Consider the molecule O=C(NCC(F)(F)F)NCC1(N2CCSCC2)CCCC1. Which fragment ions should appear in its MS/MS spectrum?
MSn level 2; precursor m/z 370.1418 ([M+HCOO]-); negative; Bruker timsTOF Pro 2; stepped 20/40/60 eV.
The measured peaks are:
78.017	97	C2H2F2N-
304.131	596
324.137	999	C13H21F3N3OS-
370.141	126
Collision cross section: 181.7
